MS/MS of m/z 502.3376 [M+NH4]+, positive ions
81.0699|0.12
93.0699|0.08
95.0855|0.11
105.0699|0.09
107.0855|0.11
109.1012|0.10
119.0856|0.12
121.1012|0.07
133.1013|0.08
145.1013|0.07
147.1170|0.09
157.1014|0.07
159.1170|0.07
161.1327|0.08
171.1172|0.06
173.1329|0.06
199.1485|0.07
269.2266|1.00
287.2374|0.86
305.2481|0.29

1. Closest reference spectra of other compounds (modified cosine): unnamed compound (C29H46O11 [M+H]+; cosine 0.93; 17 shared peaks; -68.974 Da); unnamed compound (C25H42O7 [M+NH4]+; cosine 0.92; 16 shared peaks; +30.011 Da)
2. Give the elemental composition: C26H44O8
3. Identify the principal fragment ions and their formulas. 305.2481 C20H33O2+; 287.2374 C20H31O+; 269.2266 C20H29+; 119.0856 C9H11+; 109.1012 C8H13+; 107.0855 C8H11+; 95.0855 C7H11+; 81.0699 C6H9+
4. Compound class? Prenol lipids / Terpene glycosides
5. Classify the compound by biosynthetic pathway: Terpenoids / Diterpenoids / Labdane diterpenoids
6. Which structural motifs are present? alcohol, glycoside
7. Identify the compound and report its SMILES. C1(OC2CC3C(C)(C)C(O)CCC3(C)C(CCC(C)=CCO)C2=C)OC(CO)C(O)C(O)C1O
8. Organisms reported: Acanthospermum hispidum
9. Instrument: Orbitrap ID-X, MSn scans merged into one pseudo-MS2
10. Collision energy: merged NCE 15/20/40/60
